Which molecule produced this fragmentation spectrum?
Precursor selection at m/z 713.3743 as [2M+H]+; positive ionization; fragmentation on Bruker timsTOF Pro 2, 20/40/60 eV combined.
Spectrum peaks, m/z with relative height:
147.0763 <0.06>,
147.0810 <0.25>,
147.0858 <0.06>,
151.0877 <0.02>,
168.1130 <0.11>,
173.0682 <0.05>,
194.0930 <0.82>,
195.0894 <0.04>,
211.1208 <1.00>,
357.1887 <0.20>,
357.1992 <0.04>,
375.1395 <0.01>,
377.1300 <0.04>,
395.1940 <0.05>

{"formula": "C19H24N4O3", "smiles": "COc1cccc2c1CCC2NC(=O)N1CCC(c2nc(C)no2)CC1", "name": "N-(4-methoxy-2,3-dihydro-1H-inden-1-yl)-4-(3-methyl-1,2,4-oxadiazol-5-yl)piperidine-1-carboxamide"}
